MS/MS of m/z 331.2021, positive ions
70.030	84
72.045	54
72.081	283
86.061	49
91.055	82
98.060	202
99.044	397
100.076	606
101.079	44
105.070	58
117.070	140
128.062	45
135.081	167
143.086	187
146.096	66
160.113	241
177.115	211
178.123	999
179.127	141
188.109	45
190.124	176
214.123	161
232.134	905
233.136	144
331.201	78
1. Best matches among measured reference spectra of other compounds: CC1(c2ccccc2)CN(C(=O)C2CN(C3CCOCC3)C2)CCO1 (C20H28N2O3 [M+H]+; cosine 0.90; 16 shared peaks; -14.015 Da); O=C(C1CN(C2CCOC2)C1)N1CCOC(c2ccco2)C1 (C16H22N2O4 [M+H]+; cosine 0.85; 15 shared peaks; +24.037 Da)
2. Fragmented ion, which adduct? [M+H]+
3. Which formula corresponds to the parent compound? C19H26N2O3
4. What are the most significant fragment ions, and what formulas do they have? 232.134 C14H18NO2+; 178.123 C11H16NO+; 177.115 C11H15NO+; 160.113 C11H14N+; 100.076 C5H10NO+; 99.044 C5H7O2+; 98.060 C5H8NO+; 72.081 C4H10N+
5. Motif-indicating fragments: 100.076 = methylene-morpholinium
6. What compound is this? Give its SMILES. CC1(c2ccccc2)CN(C(=O)C2CN(C3CCOC3)C2)CCO1
7. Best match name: 2-methyl-4-[1-(oxolan-3-yl)azetidine-3-carbonyl]-2-phenylmorpholine
8. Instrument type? Bruker timsTOF Pro 2
9. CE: 40 eV
10. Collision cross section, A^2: 178.5
